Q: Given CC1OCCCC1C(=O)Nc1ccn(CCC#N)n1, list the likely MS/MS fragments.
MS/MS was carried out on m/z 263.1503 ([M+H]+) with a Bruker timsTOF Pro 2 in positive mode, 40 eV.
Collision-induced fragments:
(79.0545, 27) = C6H7+;(81.0701, 54) = C6H9+;(84.0558, 71) = C3H6N3+;(96.0559, 22) = C4H6N3+;(99.0807, 54) = C6H11O+
(110.0353, 100) = C4H4N3O+;(137.0825, 20) = C6H9N4+;(173.0824, 19) = C9H9N4+
